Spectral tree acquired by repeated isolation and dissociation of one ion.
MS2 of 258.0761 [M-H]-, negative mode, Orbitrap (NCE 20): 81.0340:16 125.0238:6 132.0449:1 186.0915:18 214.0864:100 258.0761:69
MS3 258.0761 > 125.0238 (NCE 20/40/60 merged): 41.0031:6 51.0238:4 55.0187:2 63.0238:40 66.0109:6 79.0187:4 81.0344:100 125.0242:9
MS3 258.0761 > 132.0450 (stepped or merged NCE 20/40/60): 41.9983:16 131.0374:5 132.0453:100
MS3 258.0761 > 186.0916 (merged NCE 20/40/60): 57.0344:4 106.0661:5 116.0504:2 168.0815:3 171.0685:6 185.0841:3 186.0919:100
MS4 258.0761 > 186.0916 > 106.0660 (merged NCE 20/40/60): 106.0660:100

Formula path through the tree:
C14H12NO4- -(C6H6O3)-> C8H6NO-
C14H12NO4- -(C2O3)-> C12H12NO- -(C5H4O)-> C7H8N-
What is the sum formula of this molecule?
C14H13NO4
Resolved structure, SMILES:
Cc1cccc(C(=O)O)c1NC(=O)c1ccoc1C
